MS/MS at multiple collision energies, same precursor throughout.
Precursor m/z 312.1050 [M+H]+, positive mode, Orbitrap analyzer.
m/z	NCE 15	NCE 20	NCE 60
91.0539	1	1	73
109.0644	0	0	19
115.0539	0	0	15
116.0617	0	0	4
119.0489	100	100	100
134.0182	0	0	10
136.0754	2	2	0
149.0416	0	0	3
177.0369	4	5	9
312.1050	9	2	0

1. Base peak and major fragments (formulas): 134.0182 C8H6S+; 119.0489 C8H7O+; 91.0539 C7H7+
2. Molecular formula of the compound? C18H17NO2S
3. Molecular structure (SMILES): Cc1ccccc1C(=O)NCCc1ccc(-c2ccoc2)s1
